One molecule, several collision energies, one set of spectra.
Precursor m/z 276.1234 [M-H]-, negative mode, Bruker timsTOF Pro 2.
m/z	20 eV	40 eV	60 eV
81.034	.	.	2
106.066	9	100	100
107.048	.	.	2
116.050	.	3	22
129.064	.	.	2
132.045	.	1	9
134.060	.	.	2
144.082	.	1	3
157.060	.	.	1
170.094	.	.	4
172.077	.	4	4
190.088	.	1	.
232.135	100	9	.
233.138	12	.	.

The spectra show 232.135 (C14H18NO2-) as the strongest signal at low energy, with 106.066 (C7H8N-) taking its place at high energy.
What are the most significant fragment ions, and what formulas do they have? 232.135 C14H18NO2-; 116.050 C8H6N-; 106.066 C7H8N-. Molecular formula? C15H19NO4. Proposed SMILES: C(=O)(O)Cc1ccccc1NC(=O)C1OC(C)CC1C.
